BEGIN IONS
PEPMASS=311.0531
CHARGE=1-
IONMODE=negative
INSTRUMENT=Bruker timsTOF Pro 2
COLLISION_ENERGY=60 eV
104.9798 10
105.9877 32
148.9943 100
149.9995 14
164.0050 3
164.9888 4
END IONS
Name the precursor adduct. [M-H]-. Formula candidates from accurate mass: C13H16N2O3S2 (+0.5 ppm), C10H12ClF3N4O2 (+0.9 ppm), C9H16ClF3O6 (+5.2 ppm), C17H12O6 (-9.7 ppm); 77 CHNOPSFCl formulas within 10 ppm. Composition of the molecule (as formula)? C13H16N2O3S2. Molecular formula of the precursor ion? C13H15N2O3S2-. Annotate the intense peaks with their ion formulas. 148.9943 C7H3NOS-. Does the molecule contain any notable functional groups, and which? sulfonamide; benzene ring; thiazole. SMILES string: CCC1(CNS(=O)(=O)c2ccc3[nH]c(=O)sc3c2)CC1.
